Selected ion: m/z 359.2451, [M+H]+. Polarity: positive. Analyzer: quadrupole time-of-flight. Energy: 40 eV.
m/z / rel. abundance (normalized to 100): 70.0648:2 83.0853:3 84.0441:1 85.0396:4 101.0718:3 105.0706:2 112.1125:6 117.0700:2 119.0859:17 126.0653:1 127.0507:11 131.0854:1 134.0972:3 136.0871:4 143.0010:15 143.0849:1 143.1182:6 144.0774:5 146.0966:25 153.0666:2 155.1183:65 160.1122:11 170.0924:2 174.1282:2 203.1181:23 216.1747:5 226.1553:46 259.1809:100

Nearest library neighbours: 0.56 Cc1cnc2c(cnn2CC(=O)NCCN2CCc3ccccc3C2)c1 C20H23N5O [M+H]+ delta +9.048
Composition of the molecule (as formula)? C20H30N4O2
Which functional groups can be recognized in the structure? amide, tertiary amine, urea, benzene ring
Any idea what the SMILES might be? CC(C)(C)C(CN1CCc2ccccc2C1)NC(=O)N1CC(C(N)=O)C1
